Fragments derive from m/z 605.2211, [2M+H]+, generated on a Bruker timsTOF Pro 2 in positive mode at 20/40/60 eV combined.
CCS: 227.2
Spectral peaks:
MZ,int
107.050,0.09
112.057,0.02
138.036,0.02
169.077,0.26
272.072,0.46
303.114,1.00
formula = C16H15FN2O3
fragments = 303.114 C16H16FN2O3+; 272.072 C15H11FNO3+; 169.077 C8H10FN2O+
smiles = CNC(=O)c1cc(NC(=O)Cc2cccc(O)c2)ccc1F
name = 2-fluoro-5-[2-(3-hydroxyphenyl)acetamido]-N-methylbenzamide
